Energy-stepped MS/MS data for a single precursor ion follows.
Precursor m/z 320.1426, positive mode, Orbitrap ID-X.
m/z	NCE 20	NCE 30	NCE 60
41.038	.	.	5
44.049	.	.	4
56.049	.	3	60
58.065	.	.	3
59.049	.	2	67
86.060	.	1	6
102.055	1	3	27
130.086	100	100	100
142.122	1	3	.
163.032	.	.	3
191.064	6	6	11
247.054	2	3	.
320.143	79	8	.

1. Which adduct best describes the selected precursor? [M+H]+
2. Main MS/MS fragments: 191.064 C10H11N2S+; 130.086 C6H12NO2+; 102.055 C4H8NO2+; 59.049 C3H7O+; 56.049 C3H6N+
3. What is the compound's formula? C16H21N3O2S
4. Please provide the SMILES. C(=O)(COCC)NCCn1nc(-c2cccs2)cc1C1CC1
